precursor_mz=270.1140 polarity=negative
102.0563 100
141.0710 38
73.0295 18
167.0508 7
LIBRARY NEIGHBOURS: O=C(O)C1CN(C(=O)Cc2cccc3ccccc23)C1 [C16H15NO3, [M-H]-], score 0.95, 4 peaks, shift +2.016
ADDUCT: [M-H]-
FORMULA: C16H17NO3
FRAGMENTS: 141.0710 C11H9-, 102.0563 C4H8NO2-, 73.0295 C3H5O2-
RDBE: 9
SMILES: CC(CNC(=O)Cc1cccc2ccccc12)C(=O)O
INSTRUMENT: Bruker timsTOF Pro 2
COLLISION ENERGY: 40 eV
CCS: 169.0
